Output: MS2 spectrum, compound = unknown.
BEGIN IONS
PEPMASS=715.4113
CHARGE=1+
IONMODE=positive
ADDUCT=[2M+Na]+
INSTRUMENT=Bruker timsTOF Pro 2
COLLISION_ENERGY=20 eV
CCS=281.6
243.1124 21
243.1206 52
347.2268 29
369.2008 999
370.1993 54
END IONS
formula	C17H26N6O2
groups	lactam, secondary amine, pyrazole
smiles	Cc1c(C2C(NCc3noc(C(C)(C)C)n3)CC(=O)N2C)cnn1C
